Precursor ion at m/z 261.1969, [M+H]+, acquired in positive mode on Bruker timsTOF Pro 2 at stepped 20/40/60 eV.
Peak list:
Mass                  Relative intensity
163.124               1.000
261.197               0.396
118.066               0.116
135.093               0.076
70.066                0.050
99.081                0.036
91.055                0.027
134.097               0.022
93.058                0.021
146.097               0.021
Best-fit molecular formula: C16H24N2O. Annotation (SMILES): CC(C)(C)CC(=O)N1CCC(Nc2ccccc2)C1.
